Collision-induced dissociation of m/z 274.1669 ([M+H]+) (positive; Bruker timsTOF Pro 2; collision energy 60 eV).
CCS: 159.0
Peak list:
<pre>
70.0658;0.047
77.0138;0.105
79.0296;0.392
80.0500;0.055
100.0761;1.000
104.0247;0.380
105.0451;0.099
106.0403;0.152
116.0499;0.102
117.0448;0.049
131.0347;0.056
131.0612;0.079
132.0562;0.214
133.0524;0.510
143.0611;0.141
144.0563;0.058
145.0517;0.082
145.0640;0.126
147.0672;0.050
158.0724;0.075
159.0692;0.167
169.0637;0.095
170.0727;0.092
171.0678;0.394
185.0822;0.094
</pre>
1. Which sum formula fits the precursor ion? C14H20N5O+
2. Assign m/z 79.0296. C4H3N2+
3. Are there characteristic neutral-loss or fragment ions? 100.0761 = methylene-morpholinium
4. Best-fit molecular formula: C14H19N5O
5. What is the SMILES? N#Cc1nccnc1N1CCC(CN2CCOCC2)C1
